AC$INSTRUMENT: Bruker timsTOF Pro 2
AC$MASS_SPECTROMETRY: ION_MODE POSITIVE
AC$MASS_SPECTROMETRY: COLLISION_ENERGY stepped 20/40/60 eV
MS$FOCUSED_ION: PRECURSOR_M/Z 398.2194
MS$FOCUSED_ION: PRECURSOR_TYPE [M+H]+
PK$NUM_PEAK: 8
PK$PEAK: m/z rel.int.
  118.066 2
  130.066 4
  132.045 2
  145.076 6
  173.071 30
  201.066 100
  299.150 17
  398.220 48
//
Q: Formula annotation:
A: C21H27N5O3
Q: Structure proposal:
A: Cc1c[nH]c(=O)n1-c1ccc(C(=O)N2CCN(CC(=O)N3CCCC3)CC2)cc1
